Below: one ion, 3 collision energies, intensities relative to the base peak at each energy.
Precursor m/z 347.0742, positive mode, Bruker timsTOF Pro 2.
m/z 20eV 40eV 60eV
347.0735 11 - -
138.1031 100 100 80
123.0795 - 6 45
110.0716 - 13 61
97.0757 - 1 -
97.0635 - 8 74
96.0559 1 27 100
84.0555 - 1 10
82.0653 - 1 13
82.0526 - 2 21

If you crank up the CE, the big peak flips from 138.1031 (C7H12N3+) to 96.0559 (C4H6N3+).
{"adduct": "[M+H]+", "formula": "C13H16ClFN4O2S", "smiles": "Cc1nnc(C(NS(=O)(=O)c2c(F)cccc2Cl)C(C)C)[nH]1"}
